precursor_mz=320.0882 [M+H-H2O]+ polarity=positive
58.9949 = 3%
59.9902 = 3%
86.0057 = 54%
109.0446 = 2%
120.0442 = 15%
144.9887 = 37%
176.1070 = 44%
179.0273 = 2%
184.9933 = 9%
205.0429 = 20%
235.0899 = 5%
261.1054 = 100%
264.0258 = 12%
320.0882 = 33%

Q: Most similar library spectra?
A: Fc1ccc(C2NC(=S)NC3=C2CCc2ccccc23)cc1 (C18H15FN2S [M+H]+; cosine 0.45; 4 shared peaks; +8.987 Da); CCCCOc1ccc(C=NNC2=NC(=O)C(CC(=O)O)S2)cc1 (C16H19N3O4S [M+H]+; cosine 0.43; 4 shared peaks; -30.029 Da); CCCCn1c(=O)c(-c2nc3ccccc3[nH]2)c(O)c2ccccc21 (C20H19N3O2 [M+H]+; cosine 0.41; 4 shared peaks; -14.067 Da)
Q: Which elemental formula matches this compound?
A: C15H19N3O2S2
Q: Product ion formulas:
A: 205.0429 C10H9N2OS+, 176.1070 C11H14NO+, 144.9887 C4H5N2S2+, 120.0442 C7H6NO+, 86.0057 C3H4NS+
Q: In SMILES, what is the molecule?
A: CCCCOc1cccc(C(=O)NC(=S)NC2=NCCS2)c1
Q: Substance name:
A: N-(3-butoxybenzoyl)-N'-(4,5-dihydro-1,3-thiazol-2-yl)thiourea
Q: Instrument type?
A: Orbitrap ID-X
Q: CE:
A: NCE 45%
